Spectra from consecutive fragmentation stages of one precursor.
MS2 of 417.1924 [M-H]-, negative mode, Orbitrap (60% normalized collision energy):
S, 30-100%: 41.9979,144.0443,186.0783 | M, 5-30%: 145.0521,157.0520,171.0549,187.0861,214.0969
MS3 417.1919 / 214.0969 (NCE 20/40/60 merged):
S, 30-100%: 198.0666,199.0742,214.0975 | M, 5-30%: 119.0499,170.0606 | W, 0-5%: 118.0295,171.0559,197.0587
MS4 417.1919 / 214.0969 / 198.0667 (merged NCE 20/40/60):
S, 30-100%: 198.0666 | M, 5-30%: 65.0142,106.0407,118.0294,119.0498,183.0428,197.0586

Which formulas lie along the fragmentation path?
C24H25N4O3-, minus C12H13NO2 gives C12H12N3O-, minus CH4 gives C11H8N3O-
1. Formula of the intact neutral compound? C24H26N4O3
2. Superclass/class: Azoles / Pyrazoles
3. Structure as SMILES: COc1ccc(-c2n[nH]c(C)c2CC(=O)NCCc2c[nH]c3ccc(OC)cc23)cc1
